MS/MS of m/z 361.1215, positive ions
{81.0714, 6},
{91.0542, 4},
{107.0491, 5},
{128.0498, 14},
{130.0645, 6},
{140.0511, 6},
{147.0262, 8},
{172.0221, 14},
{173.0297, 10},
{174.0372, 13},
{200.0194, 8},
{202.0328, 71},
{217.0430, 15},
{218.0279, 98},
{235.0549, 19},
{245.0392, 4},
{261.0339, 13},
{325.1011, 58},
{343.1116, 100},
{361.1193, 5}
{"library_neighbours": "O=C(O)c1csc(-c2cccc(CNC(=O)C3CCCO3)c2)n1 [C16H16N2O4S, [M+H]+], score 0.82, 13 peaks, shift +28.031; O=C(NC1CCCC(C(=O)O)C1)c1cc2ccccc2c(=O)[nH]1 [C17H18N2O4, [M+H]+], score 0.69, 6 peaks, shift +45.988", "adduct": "[M+H]+", "formula": "C18H20N2O4S", "precursor_ion": "C18H21N2O4S+", "fragments": "343.1116 C18H19N2O3S+, 325.1011 C18H17N2O2S+, 235.0549 C11H11N2O2S+, 218.0279 C11H8NO2S+, 217.0430 C11H9N2OS+, 202.0328 C11H8NOS+, 172.0221 C10H6NS+, 128.0498 C9H6N+", "rdbe": "10", "smiles": "O=C(O)c1csc(-c2cccc(CNC(=O)C3(O)CCCCC3)c2)n1", "instrument": "Bruker timsTOF Pro 2", "collision_energy": "20/40/60 eV combined", "ccs": "184.1"}
